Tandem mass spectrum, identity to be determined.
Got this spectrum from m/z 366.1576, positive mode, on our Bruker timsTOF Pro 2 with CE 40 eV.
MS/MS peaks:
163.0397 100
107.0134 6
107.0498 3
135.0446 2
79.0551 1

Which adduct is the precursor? [M+H]+
Exact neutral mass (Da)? 365.1488
Deduce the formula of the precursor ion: C19H20N5O3+
Q: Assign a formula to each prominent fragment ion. 163.0397 C9H7O3+; 107.0134 C6H3O2+
State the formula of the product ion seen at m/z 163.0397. C9H7O3+
Neutral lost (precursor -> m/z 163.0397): C10H13N5
Predicted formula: C19H19N5O3
What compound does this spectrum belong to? N-{2-[1-(propan-2-yl)-1H-1,2,3,4-tetrazol-5-yl]phenyl}-2,3-dihydro-1,4-benzodioxine-5-carboxamide
Connectivity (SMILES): CC(C)n1nnnc1-c1ccccc1NC(=O)c1cccc2c1OCCO2
